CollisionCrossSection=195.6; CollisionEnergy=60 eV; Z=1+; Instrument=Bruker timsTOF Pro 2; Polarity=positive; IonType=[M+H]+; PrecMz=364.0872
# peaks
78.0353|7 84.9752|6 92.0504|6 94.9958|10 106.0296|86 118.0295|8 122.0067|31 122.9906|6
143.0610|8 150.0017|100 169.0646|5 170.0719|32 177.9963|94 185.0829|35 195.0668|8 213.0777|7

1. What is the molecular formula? C18H13N5O2S
2. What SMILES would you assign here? O=C(Nc1ccc(Nc2ncccn2)cc1)c1csc(-c2ccoc2)n1
